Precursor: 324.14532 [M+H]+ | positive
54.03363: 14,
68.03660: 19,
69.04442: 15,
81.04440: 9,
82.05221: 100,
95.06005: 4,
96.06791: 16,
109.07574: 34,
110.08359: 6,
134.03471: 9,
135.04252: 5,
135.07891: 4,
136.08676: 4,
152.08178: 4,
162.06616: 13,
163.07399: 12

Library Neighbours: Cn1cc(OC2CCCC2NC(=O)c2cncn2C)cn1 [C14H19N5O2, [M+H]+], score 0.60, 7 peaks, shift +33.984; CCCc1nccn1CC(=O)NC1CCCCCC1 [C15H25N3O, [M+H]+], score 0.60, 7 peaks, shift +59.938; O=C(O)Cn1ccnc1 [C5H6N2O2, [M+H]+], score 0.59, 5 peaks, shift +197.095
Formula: C17H17N5O2
Fragments: 109.07574 C6H9N2+, 82.05221 C4H6N2+, 68.03660 C3H4N2+
Smiles: N#Cc1nc(COc2ccccc2)oc1NCCCn1ccnc1
Instrument: Orbitrap ID-X
Collision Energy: NCE 60
